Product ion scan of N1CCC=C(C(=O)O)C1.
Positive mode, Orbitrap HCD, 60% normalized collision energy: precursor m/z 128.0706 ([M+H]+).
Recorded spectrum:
45.0333 <18> C2H5O+ / 53.0384 <100> C4H5+ / 56.0492 <21> C3H6N+
